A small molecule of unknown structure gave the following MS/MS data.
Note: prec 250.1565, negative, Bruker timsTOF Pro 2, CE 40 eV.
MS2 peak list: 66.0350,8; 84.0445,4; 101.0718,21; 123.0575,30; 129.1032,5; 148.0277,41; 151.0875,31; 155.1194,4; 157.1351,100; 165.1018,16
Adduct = [M-H]-
Formula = C13H21N3O2
Smiles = CCN(CC(=O)NC(C)(C)C)C(=O)c1ccc[nH]1
